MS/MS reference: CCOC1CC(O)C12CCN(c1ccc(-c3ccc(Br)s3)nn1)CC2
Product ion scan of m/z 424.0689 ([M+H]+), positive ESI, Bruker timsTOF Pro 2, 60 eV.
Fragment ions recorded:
- 161.0172 <326> "C8H5N2S+"
- 162.0253 <419> "C8H6N2S+"
- 188.0283 <297> "C9H6N3S+"
- 240.9248 <214>
- 240.9435 <244> "C8H6BrN2S+"
- 267.9540 <783> "C9H7BrN3S+"
- 269.9525 <1000>
CCS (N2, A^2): 197.3
